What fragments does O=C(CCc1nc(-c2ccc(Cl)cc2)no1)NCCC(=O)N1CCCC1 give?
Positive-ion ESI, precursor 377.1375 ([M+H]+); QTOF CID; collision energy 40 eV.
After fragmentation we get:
MAJOR (> 30 %) | 235.0272 [C11H8ClN2O2+], 207.0328 [C10H8ClN2O+], 126.0922 [C7H12NO+]
MODERATE (5–30 %) | 164.0276, 154.0503, 153.0221 [C7H6ClN2+], 143.1188 [C7H15N2O+], 100.0403 [C4H6NO2+], 98.0612 [C5H8NO+], 72.0821 [C4H10N+]
MINOR (≤ 5 %) | 200.0588, 172.0639
Ion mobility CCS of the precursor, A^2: 182.2
